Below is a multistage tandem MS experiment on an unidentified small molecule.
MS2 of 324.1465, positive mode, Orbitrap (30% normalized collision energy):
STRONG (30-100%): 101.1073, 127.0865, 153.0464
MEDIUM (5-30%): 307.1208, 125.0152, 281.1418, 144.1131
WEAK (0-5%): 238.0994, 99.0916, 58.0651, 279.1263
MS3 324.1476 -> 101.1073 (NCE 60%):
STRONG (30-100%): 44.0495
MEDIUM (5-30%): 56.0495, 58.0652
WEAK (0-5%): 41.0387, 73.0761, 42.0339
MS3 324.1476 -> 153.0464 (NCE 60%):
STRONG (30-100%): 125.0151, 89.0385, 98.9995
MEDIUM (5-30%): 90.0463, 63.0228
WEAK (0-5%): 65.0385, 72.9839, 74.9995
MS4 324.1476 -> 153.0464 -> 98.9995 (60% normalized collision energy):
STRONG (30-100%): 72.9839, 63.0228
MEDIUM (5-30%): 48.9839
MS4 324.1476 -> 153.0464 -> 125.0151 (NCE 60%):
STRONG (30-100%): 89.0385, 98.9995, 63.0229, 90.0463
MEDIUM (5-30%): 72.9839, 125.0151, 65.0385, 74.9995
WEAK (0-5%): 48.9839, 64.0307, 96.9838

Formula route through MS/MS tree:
C16H23ClN3O2+ -(C11H10ClNO2)-> C5H13N2+
C16H23ClN3O2+ -(C7H13N3O2)-> C9H10Cl+ -(C4H6)-> C5H4Cl+
C16H23ClN3O2+ -(C7H13N3O2)-> C9H10Cl+ -(C2H4)-> C7H6Cl+
Adduct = [M+H]+
Formula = C16H22ClN3O2
Smiles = CC(Cc1cccc(Cl)c1)C(=O)N1CCCN(C(N)=O)CC1
